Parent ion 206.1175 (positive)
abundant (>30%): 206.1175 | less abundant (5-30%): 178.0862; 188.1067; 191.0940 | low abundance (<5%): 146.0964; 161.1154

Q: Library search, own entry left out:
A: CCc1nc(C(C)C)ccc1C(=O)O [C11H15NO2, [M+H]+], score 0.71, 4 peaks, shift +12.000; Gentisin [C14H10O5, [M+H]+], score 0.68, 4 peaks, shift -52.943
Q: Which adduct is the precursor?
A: [M+H]+
Q: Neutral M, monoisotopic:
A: 205.1103
Q: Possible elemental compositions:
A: C12H15NO2 (-0.3 ppm), C5H15N7S (-3.6 ppm), C7H16ClN5 (+3.9 ppm)
Q: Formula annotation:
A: C12H15NO2
Q: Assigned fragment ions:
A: 191.0940 C11H13NO2+, 188.1067 C12H14NO+, 178.0862 C10H12NO2+
Q: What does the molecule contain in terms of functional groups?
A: carboxylic acid, aniline nitrogen, benzene ring
Q: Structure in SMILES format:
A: CN1CCCc2cc(CC(=O)O)ccc21
Q: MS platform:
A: Orbitrap ID-X
Q: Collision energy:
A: NCE 20
